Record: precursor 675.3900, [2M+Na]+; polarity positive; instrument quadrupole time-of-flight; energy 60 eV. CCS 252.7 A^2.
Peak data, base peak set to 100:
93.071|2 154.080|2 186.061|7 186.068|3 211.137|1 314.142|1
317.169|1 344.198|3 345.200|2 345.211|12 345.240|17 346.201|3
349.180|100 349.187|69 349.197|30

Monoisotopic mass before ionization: 326.1994
What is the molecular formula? C20H26N2O2
List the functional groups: urea, benzene ring, pyrrolidine
What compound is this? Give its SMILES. O=C(NCC1CC12CCc1ccccc12)N1CCC2(CCOC2)C1
